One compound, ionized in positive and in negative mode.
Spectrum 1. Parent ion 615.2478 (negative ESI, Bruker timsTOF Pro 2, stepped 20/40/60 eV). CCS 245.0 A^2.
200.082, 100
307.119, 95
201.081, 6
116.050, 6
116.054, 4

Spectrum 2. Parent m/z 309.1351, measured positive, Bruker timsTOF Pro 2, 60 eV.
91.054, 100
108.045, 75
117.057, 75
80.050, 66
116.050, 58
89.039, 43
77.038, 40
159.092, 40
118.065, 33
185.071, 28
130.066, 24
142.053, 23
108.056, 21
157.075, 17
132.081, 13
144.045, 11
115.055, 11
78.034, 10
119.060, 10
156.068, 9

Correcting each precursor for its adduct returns 308.1275 from 615.2478 as [2M-H]-, 308.1278 from 309.1351 as [M+H]+.
{"formula": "C17H16N4O2", "fragments": "from the [2M-H]- precursor, 307.119 C17H15N4O2-, 200.082 C11H10N3O-", "smiles": "Cc1cc(C(=O)NCc2ccc(O)nc2)nn1-c1ccccc1"}
